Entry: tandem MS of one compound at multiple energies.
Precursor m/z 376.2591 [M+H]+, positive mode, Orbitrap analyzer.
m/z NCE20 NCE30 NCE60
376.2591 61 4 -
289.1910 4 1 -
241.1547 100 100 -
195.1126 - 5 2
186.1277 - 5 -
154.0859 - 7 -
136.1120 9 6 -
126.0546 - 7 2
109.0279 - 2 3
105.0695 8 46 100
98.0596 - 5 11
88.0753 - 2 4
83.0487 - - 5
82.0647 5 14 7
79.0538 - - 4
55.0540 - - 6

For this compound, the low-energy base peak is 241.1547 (C12H21N2O3+) and the high-energy base peak is 105.0695 (C8H9+).
1. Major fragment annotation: 241.1547 C12H21N2O3+; 105.0695 C8H9+; 98.0596 C5H8NO+; 82.0647 C5H8N+
2. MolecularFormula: C21H33N3O3
3. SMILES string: CCOC1CC(CNC(=O)N(C)Cc2cccc(C)c2)(N2CCOCC2)C1
